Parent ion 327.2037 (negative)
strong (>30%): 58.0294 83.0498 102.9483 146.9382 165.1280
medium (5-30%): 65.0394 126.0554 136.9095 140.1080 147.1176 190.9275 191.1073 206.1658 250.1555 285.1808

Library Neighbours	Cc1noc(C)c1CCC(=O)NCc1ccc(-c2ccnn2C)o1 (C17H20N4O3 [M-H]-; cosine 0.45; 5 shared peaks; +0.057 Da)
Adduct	[M-H]-
Candidate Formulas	C15H28N4O4 (-0.2 ppm), C10H29ClN8O2 (+2.4 ppm), C9H29N8O3P (+2.9 ppm), C16H24N8 (-4.3 ppm); 7 CHNOPSFCl formulas within 5 ppm
Formula	C15H28N4O4
Fragments	206.1658 C12H20N3-, 165.1280 C11H17O-, 140.1080 C8H14NO-, 83.0498 C5H7O-, 58.0294 C2H4NO-
Class	Amino acids, peptides, and analogues
Name	Peramivir
Smiles	C(C)C(CC)C(NC(C)=O)C1C(N=C(N)N)CC(C(=O)O)C1O
Instrument	Orbitrap ID-X
Collision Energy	NCE 30
